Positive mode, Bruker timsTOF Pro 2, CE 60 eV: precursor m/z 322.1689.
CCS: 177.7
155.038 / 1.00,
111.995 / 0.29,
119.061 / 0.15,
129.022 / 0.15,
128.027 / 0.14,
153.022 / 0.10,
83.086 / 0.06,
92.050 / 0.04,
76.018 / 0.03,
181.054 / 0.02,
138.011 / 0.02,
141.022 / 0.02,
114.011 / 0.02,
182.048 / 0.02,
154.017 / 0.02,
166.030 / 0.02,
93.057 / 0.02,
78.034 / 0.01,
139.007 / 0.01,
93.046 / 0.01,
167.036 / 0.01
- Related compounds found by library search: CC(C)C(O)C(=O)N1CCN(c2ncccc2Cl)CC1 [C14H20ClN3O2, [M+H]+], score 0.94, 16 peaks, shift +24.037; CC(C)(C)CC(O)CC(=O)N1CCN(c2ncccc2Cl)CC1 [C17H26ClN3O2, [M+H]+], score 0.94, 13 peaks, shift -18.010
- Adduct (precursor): [M+H]+
- Possible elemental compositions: C14H27NO5S (+2.0 ppm), C9H22F3N5O4 (-2.4 ppm), C17H24ClN3O (+2.6 ppm), C18H27NS2 (+9.8 ppm); 27 CHNOPSFCl formulas within 10 ppm
- Top-ranked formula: C17H24ClN3O
- For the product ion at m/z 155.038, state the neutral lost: C10H17NO
- Annotated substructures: amide; pyridine; piperazine; aryl chloride
- Structure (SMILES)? C1CC1C(C)(C)CC(=O)N1CCN(c2ncccc2Cl)CC1
